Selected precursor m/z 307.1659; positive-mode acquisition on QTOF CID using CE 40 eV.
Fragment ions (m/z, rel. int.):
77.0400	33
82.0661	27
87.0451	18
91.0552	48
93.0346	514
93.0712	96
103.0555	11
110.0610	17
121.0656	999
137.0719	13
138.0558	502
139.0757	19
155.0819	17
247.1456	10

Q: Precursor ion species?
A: [M+H]+
Q: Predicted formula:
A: C16H22N2O4
Q: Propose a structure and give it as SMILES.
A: C1C2CCC1C(C(=O)OC)C2NC(=O)c1ncoc1C(C)C
